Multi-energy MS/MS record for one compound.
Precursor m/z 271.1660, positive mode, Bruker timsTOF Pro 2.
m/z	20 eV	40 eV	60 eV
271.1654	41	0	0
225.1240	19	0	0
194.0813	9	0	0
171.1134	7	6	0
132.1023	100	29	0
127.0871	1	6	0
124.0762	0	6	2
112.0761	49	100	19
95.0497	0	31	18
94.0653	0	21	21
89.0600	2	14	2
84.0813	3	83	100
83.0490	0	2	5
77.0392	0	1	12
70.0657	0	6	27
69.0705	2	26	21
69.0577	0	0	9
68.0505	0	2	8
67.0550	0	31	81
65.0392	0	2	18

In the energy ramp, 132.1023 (C6H14NO2+) starts as the base peak and 84.0813 (C5H10N+) ends as it.
Q: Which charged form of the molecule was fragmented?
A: [M+H]+
Q: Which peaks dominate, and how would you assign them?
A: 225.1240 C11H17N2O3+; 132.1023 C6H14NO2+; 112.0761 C6H10NO+; 95.0497 C6H7O+; 94.0653 C6H8N+; 89.0600 C4H9O2+; 84.0813 C5H10N+; 77.0392 C6H5+
Q: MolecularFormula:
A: C13H22N2O4
Q: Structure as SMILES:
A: CCOC(=O)CCN(C)C(=O)C1CCCCC(=O)N1
